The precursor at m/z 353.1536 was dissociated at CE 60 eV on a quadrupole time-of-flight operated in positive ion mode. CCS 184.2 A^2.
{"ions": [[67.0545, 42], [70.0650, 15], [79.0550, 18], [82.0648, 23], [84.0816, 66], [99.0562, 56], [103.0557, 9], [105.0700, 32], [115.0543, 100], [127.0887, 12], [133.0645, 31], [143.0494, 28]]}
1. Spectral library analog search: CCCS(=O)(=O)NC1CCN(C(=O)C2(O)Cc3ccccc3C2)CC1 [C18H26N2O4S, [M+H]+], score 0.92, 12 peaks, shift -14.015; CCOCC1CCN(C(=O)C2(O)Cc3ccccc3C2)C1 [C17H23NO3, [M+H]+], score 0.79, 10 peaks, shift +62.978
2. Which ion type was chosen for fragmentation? [M+H]+
3. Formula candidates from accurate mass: C15H18F2N6O2 (+1.1 ppm), C17H24N2O4S (+1.8 ppm), C12H19F3N6O3 (-2.1 ppm), C13H26ClN4O3P (+9.1 ppm); 70 CHNOPSFCl formulas within 10 ppm
4. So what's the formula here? C17H24N2O4S
5. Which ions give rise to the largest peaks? 133.0645 C9H9O+, 115.0543 C9H7+, 105.0700 C8H9+, 84.0816 C5H10N+, 67.0545 C5H7+
6. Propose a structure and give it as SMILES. OC1(C(=O)N2CCC(NS(=O)(=O)CC)CC2)Cc2ccccc2C1
